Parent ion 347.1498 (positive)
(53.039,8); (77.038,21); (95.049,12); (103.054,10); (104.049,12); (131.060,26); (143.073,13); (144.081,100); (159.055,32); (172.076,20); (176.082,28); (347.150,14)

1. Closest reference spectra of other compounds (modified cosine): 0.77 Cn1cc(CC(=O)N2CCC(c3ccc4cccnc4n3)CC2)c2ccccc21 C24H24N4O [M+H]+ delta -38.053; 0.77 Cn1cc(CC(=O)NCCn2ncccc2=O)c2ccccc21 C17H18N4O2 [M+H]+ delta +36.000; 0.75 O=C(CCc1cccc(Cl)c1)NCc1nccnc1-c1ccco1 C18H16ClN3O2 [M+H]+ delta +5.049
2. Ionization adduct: [M+H]+
3. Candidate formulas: C12H19F5N4O2 (-0.8 ppm), C20H18N4O2 (-1.3 ppm), C10H27N4O5PS (-4.2 ppm), C17H19FN4O3 (-4.6 ppm); 38 CHNOPSFCl formulas within 5 ppm
4. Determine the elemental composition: C20H18N4O2
5. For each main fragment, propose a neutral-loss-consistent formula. 176.082 C9H10N3O+, 159.055 C9H7N2O+, 144.081 C10H10N+, 131.060 C8H7N2+, 77.038 C6H5+
6. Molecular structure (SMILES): Cn1cc(CC(=O)NCc2nccnc2-c2ccco2)c2ccccc21
7. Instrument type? Orbitrap ID-X, MSn scans merged into one pseudo-MS2
8. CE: NCE 20/30/40/60 merged
